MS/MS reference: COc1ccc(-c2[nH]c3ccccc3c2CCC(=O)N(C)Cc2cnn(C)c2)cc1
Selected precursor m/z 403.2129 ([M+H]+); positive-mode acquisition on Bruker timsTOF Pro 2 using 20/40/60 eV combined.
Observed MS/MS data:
{95.0606, 100}(C5H7N2+) {193.0892, 3}(C14H11N+) {204.0814, 6}(C15H10N+) {205.0893, 13}(C15H11N+) {221.0838, 3} {236.1078, 38}(C16H14NO+) {248.1074, 5}(C17H14NO+) {250.1229, 4}(C17H16NO+) {262.1224, 3}(C18H16NO+) {321.1603, 20}(C20H21N2O2+) {330.1602, 20} {403.2130, 12}(C24H27N4O2+)
